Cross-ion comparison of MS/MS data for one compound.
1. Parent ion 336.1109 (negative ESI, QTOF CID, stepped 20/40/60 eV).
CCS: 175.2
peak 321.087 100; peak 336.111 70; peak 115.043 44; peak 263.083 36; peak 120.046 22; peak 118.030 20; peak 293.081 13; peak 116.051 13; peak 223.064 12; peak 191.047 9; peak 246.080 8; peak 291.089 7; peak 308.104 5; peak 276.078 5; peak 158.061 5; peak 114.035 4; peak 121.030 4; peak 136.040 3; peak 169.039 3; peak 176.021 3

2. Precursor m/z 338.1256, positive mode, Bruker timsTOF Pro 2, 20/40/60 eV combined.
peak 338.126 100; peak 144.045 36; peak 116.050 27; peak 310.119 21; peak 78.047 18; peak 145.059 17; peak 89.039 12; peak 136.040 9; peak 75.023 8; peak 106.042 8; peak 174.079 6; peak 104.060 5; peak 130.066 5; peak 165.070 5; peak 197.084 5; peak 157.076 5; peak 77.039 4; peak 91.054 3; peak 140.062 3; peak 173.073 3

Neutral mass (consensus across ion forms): 337.1182 from 336.1109 as [M-H]-; 337.1183 from 338.1256 as [M+H]+
What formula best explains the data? C17H15N5O3
Assign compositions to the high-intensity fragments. from the [M-H]- precursor, 321.087 C16H11N5O3-; 120.046 C7H6NO-; 118.030 C7H4NO-; 116.051 C8H6N-; 115.043 C8H5N-
Structure, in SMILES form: n1ccn(-c2cccc(C(=O)N(C)Cc3ccc([N+](=O)[O-])cc3)c2)n1
